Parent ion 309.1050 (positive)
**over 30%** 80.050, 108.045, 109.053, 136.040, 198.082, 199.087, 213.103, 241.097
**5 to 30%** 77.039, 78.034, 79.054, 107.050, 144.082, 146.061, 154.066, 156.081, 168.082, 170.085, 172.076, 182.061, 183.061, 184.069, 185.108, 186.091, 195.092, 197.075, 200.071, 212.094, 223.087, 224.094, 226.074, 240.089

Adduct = [M+H]+
Candidate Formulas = C15H14F2N2O3 (+1.5 ppm), C12H19Cl2FN4 (+2.1 ppm), C11H18F5O2P (+4.1 ppm), C15H17ClF4 (+7.2 ppm), C11H20ClF3O4 (-8.1 ppm); 54 CHNOPSFCl formulas within 10 ppm
Formula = C15H14F2N2O3
Fragments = 241.097 C14H13N2O2+, 224.094 C14H12N2O+, 213.103 C13H13N2O+, 199.087 C12H11N2O+, 185.108 C12H13N2+, 109.053 C6H7NO+, 80.050 C5H6N+, 79.054 C6H7+
Smiles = Cc1ccc(NC(=O)c2ccn(C)c(=O)c2)cc1OC(F)F
Name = N-[3-(difluoromethoxy)-4-methylphenyl]-1-methyl-2-oxo-1,2-dihydropyridine-4-carboxamide
Instrument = Bruker timsTOF Pro 2
Collision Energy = 40 eV
Ccs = 163.0
